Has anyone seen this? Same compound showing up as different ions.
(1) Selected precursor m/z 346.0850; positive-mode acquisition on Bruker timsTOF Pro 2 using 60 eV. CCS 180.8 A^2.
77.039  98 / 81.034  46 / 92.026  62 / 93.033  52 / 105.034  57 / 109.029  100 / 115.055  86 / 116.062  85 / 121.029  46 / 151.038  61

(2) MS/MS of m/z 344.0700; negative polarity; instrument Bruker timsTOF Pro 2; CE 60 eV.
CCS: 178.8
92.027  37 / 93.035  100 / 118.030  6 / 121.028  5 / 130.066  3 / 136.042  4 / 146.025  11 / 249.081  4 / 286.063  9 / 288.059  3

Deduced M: 345.0777 from 346.0850 as [M+H]+; 345.0773 from 344.0700 as [M-H]-.
What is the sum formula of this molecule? C18H16ClNO4. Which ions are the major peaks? from the [M+H]+ precursor, 151.038 C8H7O3+; 116.062 C9H8+; 115.055 C9H7+; 105.034 C7H5O+; 77.039 C6H5+. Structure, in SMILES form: C(Oc1cccc(C(=O)N2CCc3c(Cl)cccc3C2)c1)C(=O)O. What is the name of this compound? 2-[3-(5-chloro-1,2,3,4-tetrahydroisoquinoline-2-carbonyl)phenoxy]acetic acid.
